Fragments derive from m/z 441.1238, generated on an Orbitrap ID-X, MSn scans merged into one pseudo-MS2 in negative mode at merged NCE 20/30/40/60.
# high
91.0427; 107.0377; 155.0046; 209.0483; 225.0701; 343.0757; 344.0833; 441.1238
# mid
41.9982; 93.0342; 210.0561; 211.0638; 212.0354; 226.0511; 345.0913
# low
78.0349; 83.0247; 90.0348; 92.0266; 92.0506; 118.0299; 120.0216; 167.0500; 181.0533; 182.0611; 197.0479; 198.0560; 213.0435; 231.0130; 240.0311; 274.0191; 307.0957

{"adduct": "[M-H]-", "formula": "C21H22N4O5S", "smiles": "n1oc(C)nc1COc1ccc(C(=O)Nc2ccc(S(=O)(=O)N(C)C3CC3)cc2)cc1"}
